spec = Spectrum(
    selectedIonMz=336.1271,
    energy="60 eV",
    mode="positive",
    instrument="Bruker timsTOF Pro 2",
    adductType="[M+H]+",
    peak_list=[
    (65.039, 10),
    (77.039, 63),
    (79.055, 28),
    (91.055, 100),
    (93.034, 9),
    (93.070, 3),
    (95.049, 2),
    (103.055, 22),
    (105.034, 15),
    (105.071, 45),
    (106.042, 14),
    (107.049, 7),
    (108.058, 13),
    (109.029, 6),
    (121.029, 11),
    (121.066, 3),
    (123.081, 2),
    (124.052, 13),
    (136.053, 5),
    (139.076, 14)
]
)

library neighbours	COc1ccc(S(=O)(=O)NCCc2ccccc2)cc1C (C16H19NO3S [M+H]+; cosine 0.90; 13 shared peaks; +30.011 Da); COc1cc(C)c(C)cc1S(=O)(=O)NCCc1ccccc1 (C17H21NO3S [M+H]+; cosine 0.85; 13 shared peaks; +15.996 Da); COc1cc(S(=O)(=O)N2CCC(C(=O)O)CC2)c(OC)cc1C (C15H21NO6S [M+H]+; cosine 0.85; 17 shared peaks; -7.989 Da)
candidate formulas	C17H21NO4S (+2.1 ppm), C12H16F3N5O3 (-2.1 ppm), C20H18ClN3 (+2.7 ppm), C10H18FN7O3S (+6.7 ppm), C17H18FNO5 (+8.7 ppm); 60 CHNOPSFCl formulas within 10 ppm
formula	C17H21NO4S
fragments	105.071 C8H9+, 91.055 C7H7+, 77.039 C6H5+
smiles	COc1cc(S(=O)(=O)NCCc2ccccc2)c(OC)cc1C
